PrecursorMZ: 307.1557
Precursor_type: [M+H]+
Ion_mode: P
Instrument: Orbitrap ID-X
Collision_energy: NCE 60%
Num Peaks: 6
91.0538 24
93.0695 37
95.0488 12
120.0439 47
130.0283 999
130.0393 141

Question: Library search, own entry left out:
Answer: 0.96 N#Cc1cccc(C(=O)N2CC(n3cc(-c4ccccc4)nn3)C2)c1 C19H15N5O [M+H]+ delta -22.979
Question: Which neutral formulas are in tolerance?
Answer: C12H23ClF4N2 (-0.5 ppm), C15H27FOS2 (-1.0 ppm), C18H18N4O (+1.2 ppm), C10H19F5N4O (+1.7 ppm), C8H16F2N10O (+2.5 ppm); 14 CHNOPSFCl formulas within 5 ppm
Question: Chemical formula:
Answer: C18H18N4O
Question: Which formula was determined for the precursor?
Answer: C18H19N4O+
Question: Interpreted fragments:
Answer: 130.0283 C8H4NO+; 120.0439 C7H6NO+; 93.0695 C7H9+
Question: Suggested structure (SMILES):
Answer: N#Cc1cccc(C(=O)N2C3CCC2CC(n2cccn2)C3)c1
